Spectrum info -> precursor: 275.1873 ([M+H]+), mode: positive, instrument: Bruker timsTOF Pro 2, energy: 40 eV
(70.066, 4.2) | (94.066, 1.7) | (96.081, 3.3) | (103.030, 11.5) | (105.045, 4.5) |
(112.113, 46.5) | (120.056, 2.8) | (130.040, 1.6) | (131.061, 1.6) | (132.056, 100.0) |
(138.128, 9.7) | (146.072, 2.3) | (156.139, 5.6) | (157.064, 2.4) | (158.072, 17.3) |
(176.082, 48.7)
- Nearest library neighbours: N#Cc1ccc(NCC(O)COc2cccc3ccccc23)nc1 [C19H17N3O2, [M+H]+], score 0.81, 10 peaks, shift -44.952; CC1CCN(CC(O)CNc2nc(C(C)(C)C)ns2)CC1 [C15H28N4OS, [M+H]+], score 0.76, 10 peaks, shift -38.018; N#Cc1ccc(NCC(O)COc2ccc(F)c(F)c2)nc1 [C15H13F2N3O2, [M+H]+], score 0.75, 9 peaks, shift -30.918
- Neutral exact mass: 274.1794
- Neutral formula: C15H22N4O
- Top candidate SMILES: CC1CCN(CC(O)CNc2cc(C#N)ccn2)CC1
